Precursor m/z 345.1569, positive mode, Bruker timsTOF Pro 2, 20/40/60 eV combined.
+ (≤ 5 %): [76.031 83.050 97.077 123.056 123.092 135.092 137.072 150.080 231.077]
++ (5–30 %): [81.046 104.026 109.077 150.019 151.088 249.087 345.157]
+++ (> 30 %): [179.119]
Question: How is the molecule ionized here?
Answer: [M+H]+
Question: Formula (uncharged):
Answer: C17H20N4O4
Question: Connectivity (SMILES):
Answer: CCn1cc(C2OCCCC2NC(=O)c2cccc([N+](=O)[O-])c2)cn1
